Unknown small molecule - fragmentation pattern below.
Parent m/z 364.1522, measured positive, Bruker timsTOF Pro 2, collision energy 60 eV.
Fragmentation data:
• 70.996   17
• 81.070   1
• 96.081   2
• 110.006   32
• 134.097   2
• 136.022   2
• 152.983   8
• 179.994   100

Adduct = [M+H]+
Formula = C18H25N3OS2
Smiles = c1cc(-c2nc(CNC3(C(=O)NCCC)CCCCC3)cs2)cs1
